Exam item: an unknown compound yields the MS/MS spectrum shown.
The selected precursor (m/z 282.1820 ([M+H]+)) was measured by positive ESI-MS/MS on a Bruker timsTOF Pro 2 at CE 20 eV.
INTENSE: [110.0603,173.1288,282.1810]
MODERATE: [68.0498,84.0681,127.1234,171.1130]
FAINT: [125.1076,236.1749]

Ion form [M+H]+; neutral M computed as 282.1820 - 1.0073 = 281.1747.
10 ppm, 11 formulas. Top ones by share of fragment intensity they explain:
C11H24FN3O4 -1.3 ppm, 44%
C14H23N3O3 +2.8 ppm, 100%
C8H24N7O2P +6.5 ppm, 57%
C11H27N3O3S -9.2 ppm, 44%
Assigned: C14H23N3O3; ppm error +2.8; rings + double bonds 5.
Assign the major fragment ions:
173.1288 C8H17N2O2+, loss of C6H7NO
171.1130 C8H15N2O2+, loss of C6H9NO
127.1234 C7H15N2+, loss of C7H9NO3
110.0603 C6H8NO+, loss of C8H16N2O2
84.0681 C4H8N2+, loss of C10H16NO3
Fragment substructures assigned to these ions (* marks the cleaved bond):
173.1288 *N1CCN(C(CC)C(=O)O)CC1
171.1130 *N1CCN(C(CC)C(=O)O)CC1
127.1234 *C(CC)N1CCN(*)CC1
110.0603 *Cc1c(C)noc1C
In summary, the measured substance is OC(=O)C(CC)N1CCN(Cc2c(C)noc2C)CC1, of composition C14H23N3O3.
